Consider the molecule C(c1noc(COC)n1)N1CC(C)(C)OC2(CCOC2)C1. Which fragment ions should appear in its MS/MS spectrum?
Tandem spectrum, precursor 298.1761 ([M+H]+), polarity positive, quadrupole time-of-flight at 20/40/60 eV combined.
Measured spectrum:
70.0653 ... 4%; 83.0492 ... 6%; 84.0808 ... 9%; 98.0967 ... 36%; 100.1123 ... 4%; 156.0777 ... 4%; 184.1341 ... 100%; 298.1770 ... 13%
